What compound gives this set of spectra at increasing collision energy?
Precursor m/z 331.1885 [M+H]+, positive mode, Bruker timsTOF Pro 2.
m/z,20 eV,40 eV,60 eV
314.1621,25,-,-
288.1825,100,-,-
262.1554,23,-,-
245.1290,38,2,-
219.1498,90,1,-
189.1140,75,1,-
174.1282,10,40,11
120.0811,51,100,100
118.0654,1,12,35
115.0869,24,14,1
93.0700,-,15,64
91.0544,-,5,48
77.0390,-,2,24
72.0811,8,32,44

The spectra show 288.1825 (C15H22N5O+) as the strongest signal at low energy, with 120.0811 (C8H10N+) taking its place at high energy.
Question: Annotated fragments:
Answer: 314.1621 C16H20N5O2+; 288.1825 C15H22N5O+; 262.1554 C14H20N3O2+; 245.1290 C14H17N2O2+; 219.1498 C13H19N2O+; 189.1140 C10H13N4+; 174.1282 C12H16N+; 120.0811 C8H10N+
Question: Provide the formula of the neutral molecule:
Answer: C16H22N6O2
Question: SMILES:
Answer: CC(C)C(NC(N)=O)C(=O)NCc1ccccc1Cn1cncn1
